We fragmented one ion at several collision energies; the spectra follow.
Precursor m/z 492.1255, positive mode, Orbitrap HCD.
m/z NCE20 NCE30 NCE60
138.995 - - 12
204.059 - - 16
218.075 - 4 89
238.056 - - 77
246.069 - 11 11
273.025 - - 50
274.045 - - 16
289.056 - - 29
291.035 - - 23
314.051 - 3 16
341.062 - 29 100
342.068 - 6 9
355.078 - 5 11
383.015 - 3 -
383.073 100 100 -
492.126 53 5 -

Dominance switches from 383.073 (C19H16ClN4OS+) to 341.062 (C17H14ClN4S+) across the collision energy range.
Adduct	[M+H]+
Fragments	383.073 C19H16ClN4OS+, 355.078 C18H16ClN4S+, 341.062 C17H14ClN4S+, 314.051 C16H13ClN3S+, 289.056 C15H14ClN2S+, 274.045 C15H13ClNS+, 246.069 C12H12N3OS+, 218.075 C11H12N3S+
Formula	C25H22ClN5O2S
Name	birabresib
Smiles	Cc1sc2c(c1C)C(c1ccc(Cl)cc1)=NC(CC(=O)Nc1ccc(O)cc1)c1nnc(C)n1-2
